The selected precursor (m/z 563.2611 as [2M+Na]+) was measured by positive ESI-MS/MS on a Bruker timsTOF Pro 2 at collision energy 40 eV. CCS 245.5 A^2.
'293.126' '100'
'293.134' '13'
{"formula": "C16H18N2O2", "precursor_ion": "C32H36N4NaO4+", "rdbe": "9"}
